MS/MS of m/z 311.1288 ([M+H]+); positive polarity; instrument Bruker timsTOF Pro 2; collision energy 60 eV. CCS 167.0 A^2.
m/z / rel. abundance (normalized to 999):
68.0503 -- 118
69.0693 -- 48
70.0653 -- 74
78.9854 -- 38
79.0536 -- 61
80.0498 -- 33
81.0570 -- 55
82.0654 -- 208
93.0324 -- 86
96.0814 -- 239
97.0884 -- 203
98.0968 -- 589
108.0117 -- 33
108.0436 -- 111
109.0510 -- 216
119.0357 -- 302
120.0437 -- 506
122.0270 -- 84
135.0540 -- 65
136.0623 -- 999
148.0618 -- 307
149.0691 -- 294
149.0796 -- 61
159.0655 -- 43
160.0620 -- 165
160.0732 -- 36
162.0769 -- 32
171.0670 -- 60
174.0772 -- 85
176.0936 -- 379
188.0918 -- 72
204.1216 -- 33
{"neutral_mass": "310.1212", "fragments": "176.0936 C8H10N5+, 148.0618 C6H6N5+, 136.0623 C5H6N5+, 119.0357 C5H3N4+, 98.0968 C6H12N+", "formula": "C12H18N6O2S", "rdbe": "7", "smiles": "CS(=O)(=O)N1CCC(CNc2ncnc3[nH]ncc23)CC1", "name": "N-[(1-methanesulfonylpiperidin-4-yl)methyl]-1H-pyrazolo[3,4-d]pyrimidin-4-amine"}
